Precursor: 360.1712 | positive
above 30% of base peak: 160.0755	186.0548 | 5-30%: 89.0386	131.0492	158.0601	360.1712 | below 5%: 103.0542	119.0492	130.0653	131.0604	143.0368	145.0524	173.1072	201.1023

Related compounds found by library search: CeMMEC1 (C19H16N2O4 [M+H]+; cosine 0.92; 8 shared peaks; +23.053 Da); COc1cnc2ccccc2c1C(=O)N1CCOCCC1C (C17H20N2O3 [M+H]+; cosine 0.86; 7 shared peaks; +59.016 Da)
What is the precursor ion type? [M+H]+
Q: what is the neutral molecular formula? C22H21N3O2
What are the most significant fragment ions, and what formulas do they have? 201.1023 C12H13N2O+; 186.0548 C11H8NO2+; 173.1072 C11H13N2+; 160.0755 C10H10NO+; 158.0601 C10H8NO+
Best-matching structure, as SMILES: CC(C)n1ccc2c(NC(=O)c3cn(C)c(=O)c4ccccc34)cccc21
Instrument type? Orbitrap ID-X
CE: merged NCE 20/30/60
